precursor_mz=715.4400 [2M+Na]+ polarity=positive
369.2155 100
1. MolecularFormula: C20H30N2O3
2. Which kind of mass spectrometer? Bruker timsTOF Pro 2
3. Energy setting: stepped 20/40/60 eV
4. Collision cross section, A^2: 275.4
